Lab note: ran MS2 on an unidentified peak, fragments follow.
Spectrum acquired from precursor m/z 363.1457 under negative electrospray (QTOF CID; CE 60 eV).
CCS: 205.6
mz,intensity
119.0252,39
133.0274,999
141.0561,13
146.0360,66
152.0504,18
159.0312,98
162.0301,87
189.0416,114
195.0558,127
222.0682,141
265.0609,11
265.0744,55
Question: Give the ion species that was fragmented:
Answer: [M-H]-
Question: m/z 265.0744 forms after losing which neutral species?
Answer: C6H10O
Question: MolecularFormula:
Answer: C20H20N4O3
Question: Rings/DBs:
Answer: 13
Question: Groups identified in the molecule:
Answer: amide; benzene ring; pyridine; imidazole
Question: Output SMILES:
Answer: O=C(c1cnc2[nH]c(=O)[nH]c2c1)N1CC2(CCOCC2)C1c1ccccc1
